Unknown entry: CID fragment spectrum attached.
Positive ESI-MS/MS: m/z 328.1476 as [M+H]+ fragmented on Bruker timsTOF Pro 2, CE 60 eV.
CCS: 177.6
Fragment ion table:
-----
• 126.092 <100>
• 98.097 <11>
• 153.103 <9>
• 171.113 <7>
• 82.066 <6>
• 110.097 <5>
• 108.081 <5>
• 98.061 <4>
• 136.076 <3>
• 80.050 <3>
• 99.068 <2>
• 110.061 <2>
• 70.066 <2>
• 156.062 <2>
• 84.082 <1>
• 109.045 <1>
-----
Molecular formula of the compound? C15H19F2N3O3
What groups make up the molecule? amide, alcohol, tertiary amine, benzene ring, piperidine, aryl fluoride
Canonical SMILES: CC(C(=O)Nc1cc(F)ccc1F)N1CCCC(O)(C(N)=O)C1
